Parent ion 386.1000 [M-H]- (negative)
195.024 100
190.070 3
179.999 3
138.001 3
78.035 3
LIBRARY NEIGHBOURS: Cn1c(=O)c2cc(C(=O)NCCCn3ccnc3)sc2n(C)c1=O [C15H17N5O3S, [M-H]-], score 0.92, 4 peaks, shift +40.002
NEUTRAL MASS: 387.1064
FORMULA: C16H19F2N3O4S
SMILES: Cn1c(=O)c2cc(C(=O)NCC3(O)CCC(F)(F)CC3)sc2n(C)c1=O
INSTRUMENT: Bruker timsTOF Pro 2
COLLISION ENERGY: 40 eV
CCS: 190.5
